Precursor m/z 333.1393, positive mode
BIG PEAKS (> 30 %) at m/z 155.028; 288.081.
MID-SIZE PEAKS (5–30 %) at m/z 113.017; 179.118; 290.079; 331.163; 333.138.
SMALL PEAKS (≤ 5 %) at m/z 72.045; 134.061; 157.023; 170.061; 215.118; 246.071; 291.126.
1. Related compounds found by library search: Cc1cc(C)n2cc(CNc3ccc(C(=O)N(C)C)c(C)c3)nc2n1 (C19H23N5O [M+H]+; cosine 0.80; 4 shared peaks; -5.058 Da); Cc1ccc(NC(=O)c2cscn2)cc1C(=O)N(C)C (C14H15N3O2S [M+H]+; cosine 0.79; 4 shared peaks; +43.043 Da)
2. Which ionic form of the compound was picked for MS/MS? [M+H]+
3. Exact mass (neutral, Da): 332.1307
4. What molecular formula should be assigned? C16H20N4O2S
5. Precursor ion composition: C16H21N4O2S+
6. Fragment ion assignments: 288.081 C14H14N3O2S+; 179.118 C10H15N2O+; 155.028 C6H7N2OS+
7. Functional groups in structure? amide, aniline nitrogen, benzene ring, thiazole
8. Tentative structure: CC(=O)Nc1nc(CNc2ccc(C(=O)N(C)C)c(C)c2)cs1
9. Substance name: 4-{[(2-acetamido-1,3-thiazol-4-yl)methyl]amino}-N,N,2-trimethylbenzamide
10. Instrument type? Bruker timsTOF Pro 2
11. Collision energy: 20 eV
12. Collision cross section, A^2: 171.2
